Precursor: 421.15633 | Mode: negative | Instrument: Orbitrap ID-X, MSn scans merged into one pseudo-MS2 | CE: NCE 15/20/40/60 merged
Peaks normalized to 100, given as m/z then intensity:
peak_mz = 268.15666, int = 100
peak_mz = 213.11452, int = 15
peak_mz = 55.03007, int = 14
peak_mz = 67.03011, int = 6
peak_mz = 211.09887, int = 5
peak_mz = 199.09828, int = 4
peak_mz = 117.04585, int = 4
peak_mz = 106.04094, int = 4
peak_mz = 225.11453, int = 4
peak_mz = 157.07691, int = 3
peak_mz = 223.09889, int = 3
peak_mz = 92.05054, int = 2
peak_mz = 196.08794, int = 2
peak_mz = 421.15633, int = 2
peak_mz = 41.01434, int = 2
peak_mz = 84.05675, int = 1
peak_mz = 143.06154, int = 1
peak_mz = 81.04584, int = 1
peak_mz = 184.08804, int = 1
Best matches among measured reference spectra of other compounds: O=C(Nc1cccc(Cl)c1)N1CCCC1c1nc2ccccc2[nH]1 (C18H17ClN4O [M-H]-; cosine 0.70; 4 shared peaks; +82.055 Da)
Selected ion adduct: [M-H]-
Which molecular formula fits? C22H23ClN6O
Which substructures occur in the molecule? aniline nitrogen; urea; benzene ring; piperazine; pyrimidine; aryl chloride
Give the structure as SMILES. Cc1cc(Nc2ccccc2)nc(N2CCN(C(=O)Nc3ccc(Cl)cc3)CC2)n1
Name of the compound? N-(4-CHLOROPHENYL)-4-[4-METHYL-6-(PHENYLAMINO)PYRIMIDIN-2-YL]PIPERAZINE-1-CARBOXAMIDE
